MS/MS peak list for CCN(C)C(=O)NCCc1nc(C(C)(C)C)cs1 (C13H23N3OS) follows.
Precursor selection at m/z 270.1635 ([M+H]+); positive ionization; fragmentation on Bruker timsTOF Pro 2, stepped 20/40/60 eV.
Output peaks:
270.164|3 / 211.091|100 / 168.085|48 / 155.077|7 / 153.061|16 / 152.054|19 / 140.053|5 / 138.038|4 / 112.022|2
